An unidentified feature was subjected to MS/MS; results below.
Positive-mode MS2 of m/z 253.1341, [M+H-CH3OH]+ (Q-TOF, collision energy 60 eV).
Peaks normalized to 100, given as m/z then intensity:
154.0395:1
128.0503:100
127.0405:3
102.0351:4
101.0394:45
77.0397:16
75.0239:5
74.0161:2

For [M+H-CH3OH]+ the neutral molecule weighs 253.1341 + 31.0189 = 284.1530.
10 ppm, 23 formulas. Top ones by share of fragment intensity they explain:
C17H20N2O2 +2.0 ppm, 98%
C7H18F2N8O2 +3.4 ppm, 86%
C7H21FN8OS -4.5 ppm, 86%
C10H17FN8O +7.4 ppm, 98%
Fragment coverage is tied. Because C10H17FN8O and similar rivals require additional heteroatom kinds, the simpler C17H20N2O2 is chosen (+2.0 ppm; RDBE 9).
Interpreting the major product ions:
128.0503 C9H6N+, loss of C7H11NO
77.0397 C6H5+, loss of C10H12N2O; phenyl
Bond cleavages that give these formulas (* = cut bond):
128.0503 *c1nccc2ccccc12
The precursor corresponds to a C17H20N2O2 species with structure COC1(C(C)NC(=O)c2nccc3ccccc23)CCC1.
